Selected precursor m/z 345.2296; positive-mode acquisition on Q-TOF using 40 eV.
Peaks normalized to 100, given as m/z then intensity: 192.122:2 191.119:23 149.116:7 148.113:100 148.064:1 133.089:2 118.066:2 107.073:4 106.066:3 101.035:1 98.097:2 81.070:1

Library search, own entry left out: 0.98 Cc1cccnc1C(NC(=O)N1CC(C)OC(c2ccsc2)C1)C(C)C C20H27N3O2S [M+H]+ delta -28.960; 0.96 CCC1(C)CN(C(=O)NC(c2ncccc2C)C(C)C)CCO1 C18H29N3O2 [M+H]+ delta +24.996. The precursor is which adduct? [M+H]+. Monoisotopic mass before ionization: 344.2212. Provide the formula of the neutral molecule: C19H28N4O2. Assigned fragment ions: 191.119 C11H15N2O+, 148.113 C10H14N+, 107.073 C7H9N+. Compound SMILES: Cc1cccnc1C(NC(=O)N1CC(=O)NC2CCCCC21)C(C)C.
